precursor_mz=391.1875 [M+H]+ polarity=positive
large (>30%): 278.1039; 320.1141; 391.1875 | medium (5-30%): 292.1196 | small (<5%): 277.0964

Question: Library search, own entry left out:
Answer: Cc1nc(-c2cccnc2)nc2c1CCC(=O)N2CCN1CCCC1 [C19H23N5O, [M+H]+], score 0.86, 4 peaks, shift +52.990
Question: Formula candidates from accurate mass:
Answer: C13H23F5N6O2 (-0.1 ppm), C21H22N6O2 (-0.5 ppm), C19H31ClO6 (-1.8 ppm), C14H28F2N2O8 (-2.9 ppm), C16H30F4N2S2 (+4.0 ppm); 56 CHNOPSFCl formulas within 5 ppm
Question: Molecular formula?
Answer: C21H22N6O2
Question: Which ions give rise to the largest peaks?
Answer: 320.1141 C17H14N5O2+; 292.1196 C16H14N5O+; 278.1039 C15H12N5O+
Question: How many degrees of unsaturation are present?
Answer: 14
Question: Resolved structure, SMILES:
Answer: COc1ccc(-c2cc3c4nnc(CCC(=O)N5CCCC5)n4ccn3n2)cc1
Question: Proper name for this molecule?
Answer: 3-[9-(4-METHOXYPHENYL)PYRAZOLO[1,5-A][1,2,4]TRIAZOLO[3,4-C]PYRAZIN-3-YL]-1-(1-PYRROLIDINYL)-1-PROPANONE
Question: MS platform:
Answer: Orbitrap ID-X
Question: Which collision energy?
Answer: NCE 20/30/60 merged
